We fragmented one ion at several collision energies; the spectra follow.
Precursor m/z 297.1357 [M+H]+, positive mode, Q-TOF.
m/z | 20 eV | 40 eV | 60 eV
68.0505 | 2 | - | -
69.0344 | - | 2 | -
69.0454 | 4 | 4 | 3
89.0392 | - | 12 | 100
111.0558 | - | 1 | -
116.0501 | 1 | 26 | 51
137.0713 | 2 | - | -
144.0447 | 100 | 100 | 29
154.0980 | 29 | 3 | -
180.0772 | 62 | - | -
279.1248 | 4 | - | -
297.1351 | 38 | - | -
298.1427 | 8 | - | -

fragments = 180.0772 C8H10N3O2+, 154.0980 C7H12N3O+, 144.0447 C9H6NO+, 116.0501 C8H6N+
formula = C16H16N4O2
smiles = O=C(NC1CC(O)C1n1cccn1)c1cc2ccccc2[nH]1
